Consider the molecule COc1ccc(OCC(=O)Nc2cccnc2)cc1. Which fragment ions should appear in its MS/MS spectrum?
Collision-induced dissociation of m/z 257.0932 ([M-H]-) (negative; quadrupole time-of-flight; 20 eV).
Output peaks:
94.030 <14>
108.022 <76> C6H4O2-
123.045 <74> C7H7O2-
184.063 <76>
199.088 <100> C12H11N2O-
242.069 <6> C13H10N2O3-
257.093 <56> C14H13N2O3-
CCS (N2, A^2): 163.4
